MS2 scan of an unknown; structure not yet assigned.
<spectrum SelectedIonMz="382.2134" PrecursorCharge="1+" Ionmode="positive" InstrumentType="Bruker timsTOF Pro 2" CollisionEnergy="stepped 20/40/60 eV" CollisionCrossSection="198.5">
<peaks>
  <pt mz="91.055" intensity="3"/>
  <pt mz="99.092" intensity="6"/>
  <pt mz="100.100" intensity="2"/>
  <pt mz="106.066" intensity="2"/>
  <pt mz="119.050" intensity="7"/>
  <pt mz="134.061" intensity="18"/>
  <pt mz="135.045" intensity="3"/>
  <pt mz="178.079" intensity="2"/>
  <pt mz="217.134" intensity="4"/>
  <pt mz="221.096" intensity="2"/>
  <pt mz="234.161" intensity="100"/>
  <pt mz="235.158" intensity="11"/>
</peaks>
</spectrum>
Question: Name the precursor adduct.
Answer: [M+H]+
Question: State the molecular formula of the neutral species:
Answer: C22H27N3O3
Question: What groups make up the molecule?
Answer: carboxylic acid, amide, tertiary amine, benzene ring, piperazine
Question: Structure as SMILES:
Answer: CN1CCN(Cc2cccc(C(=O)NC(C)(C(=O)O)c3ccccc3)c2)CC1
Question: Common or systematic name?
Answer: 2-({3-[(4-methylpiperazin-1-yl)methyl]phenyl}formamido)-2-phenylpropanoic acid
